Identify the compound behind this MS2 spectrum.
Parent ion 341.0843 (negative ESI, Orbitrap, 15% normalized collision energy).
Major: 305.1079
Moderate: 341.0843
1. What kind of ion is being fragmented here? [M+Cl]-
2. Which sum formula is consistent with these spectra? C14H18N4O2S
3. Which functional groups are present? amide; alcohol; thioether; pyridine; pyrazole
4. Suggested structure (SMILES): CSCCC(CO)NC(=O)c1cc(-c2ccccn2)n[nH]1
5. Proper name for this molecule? N-)1-hydroxy-4-(methylsulfanyl)butan-2-yl(-3-(pyridin-2-yl)-1H-pyrazole-5-carboxamide
